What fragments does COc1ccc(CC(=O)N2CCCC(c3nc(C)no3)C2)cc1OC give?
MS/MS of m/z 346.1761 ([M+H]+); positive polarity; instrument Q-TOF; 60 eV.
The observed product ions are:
77.039 7 C6H5+
79.055 10 C6H7+
80.062 5 C6H8+
82.065 10 C5H8N+
84.081 6 C5H10N+
89.039 4 C7H5+
90.047 9 C7H6+
91.054 16 C7H7+
95.061 5 C5H7N2+
105.034 7 C7H5O+
106.042 10 C5H4N3+
107.050 66 C7H7O+
118.042 5 C6H4N3+
135.045 20 C8H7O2+
139.087 26 C7H11N2O+
151.076 100 C9H11O2+
CCS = 176.0
